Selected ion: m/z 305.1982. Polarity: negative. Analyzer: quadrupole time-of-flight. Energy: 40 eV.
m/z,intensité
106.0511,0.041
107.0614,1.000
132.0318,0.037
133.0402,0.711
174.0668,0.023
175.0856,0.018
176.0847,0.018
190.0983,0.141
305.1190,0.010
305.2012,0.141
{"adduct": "[M-H]-", "candidate_formulas": "C16H26N4O2 (-0.3 ppm), C9H23FN10O (+4.7 ppm), C14H31N2O3P (-5.7 ppm), C14H25F3N4 (+7.7 ppm); 12 CHNOPSFCl formulas within 10 ppm", "formula": "C16H26N4O2", "fragments": "190.0983 C10H12N3O-, 133.0402 C7H5N2O-, 132.0318 C7H4N2O-, 107.0614 C6H7N2-", "smiles": "Cc1cnccc1NC(=O)N(C)CCN1CC(C)OC(C)C1", "name": "3-{2-[(2R,6S)-2,6-dimethylmorpholin-4-yl]ethyl}-3-methyl-1-(3-methylpyridin-4-yl)urea"}
